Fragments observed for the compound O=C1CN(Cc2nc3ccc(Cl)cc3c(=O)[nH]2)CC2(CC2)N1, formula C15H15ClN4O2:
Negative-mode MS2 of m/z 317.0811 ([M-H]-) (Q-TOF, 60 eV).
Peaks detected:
large (over 30%)	193.0171 [C9H6ClN2O-], 157.0405 [C9H5N2O-], 192.0093
medium (5 to 30%)	142.0172, 114.0216 [C7H2N2-], 191.0021 [C9H4ClN2O-], 149.9984 [C7H3ClN2-], 156.0315
